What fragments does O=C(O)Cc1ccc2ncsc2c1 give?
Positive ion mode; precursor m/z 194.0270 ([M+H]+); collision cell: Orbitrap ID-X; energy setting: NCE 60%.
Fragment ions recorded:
> 90.0461(5.5%)
> 104.0491(2.9%)
> 116.0491(2.8%)
> 117.0569(3.3%)
> 121.0103(11.6%)
> 122.0181(4.9%)
> 148.0212(65.6%)
> 149.0290(100.0%)
> 150.0368(2.0%)
> 176.0163(4.1%)
> 194.0267(3.2%)
